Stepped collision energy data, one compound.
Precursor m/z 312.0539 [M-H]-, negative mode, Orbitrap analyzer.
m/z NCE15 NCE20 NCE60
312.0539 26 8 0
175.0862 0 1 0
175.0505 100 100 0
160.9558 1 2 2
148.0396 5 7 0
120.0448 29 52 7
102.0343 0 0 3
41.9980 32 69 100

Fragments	120.0448 C7H6NO-; 41.9980 CNO-
Formula	C16H12ClN3O2
Smiles	O=C(NCc1nc(-c2ccc(Cl)cc2)no1)c1ccccc1
